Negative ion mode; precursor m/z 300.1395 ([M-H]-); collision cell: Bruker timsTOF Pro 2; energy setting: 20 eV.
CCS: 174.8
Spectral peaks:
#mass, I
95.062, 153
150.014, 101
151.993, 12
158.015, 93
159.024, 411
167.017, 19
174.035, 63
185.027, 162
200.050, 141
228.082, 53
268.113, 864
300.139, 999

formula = C13H23N3O3S
smiles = CCn1cc(S(=O)(=O)NC2CC(C)(OC)C2(C)C)cn1
